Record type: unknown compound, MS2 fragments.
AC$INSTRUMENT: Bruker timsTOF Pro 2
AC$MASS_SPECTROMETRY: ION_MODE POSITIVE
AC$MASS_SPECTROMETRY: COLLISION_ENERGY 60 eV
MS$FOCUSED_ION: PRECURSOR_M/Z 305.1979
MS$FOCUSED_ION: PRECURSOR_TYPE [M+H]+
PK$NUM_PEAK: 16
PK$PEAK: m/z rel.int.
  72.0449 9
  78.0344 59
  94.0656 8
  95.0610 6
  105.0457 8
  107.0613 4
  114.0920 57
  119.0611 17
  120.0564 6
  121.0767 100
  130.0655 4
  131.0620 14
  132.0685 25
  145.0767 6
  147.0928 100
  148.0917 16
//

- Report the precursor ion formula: C16H25N4O2+
- Label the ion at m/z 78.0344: C5H4N+
- Neutral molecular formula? C16H24N4O2
- Propose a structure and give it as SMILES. CCNC(=O)CCCC(=O)N1CCN(c2ccccn2)CC1
